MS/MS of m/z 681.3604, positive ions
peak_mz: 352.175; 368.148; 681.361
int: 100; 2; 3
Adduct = [2M+Na]+
Formula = C17H23N5O2
Instrument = Bruker timsTOF Pro 2
Collision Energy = 20 eV
Ccs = 257.7
